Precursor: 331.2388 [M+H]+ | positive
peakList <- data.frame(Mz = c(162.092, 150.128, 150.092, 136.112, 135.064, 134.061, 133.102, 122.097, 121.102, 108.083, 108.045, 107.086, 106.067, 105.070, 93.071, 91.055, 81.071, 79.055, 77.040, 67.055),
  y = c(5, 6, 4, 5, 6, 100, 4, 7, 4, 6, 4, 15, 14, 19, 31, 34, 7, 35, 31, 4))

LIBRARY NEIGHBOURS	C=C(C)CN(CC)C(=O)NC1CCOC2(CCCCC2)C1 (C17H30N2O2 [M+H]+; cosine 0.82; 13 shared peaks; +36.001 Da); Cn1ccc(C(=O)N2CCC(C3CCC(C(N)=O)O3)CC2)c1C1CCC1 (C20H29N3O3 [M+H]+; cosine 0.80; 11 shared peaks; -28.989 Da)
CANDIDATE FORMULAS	C17H31FN2O3 (-1.1 ppm), C20H30N2O2 (+2.4 ppm), C19H35ClO2 (-3.1 ppm), C15H31ClN6 (+5.0 ppm); 14 CHNOPSFCl formulas within 10 ppm
FORMULA	C20H30N2O2
FRAGMENTS	134.061 C8H8NO+; 93.071 C7H9+; 91.055 C7H7+; 79.055 C6H7+; 77.040 C6H5+
RDBE	7
SMILES	C1CC(O)CCC12CCN(C(=O)c1ccn(C)c1C1CCC1)CC2
INSTRUMENT	Bruker timsTOF Pro 2
COLLISION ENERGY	60 eV
CCS	184.4
